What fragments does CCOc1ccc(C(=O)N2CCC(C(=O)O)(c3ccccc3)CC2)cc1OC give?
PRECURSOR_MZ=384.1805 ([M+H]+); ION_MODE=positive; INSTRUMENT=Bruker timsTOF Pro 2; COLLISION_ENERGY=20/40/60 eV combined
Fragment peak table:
abundant, >30% at m/z 151.040 [C8H7O3+], 179.071 [C10H11O3+], 384.181 [C22H26NO5+].
less abundant, 5-30% at m/z 108.021 [C6H4O2+], 123.045 [C7H7O2+].
low abundance, <5% at m/z 77.039 [C6H5+], 160.113 [C11H14N+], 338.175 [C21H24NO3+].
CCS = 198.9
